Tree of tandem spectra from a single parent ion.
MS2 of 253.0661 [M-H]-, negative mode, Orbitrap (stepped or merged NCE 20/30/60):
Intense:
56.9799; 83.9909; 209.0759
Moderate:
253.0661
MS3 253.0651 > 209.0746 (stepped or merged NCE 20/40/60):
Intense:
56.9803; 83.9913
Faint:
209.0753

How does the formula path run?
C11H13N2O3S- -(CO2)-> C10H13N2OS-
{"formula": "C11H14N2O3S", "smiles": "O=C(O)CC1CCCCN1C(=O)c1cncs1"}
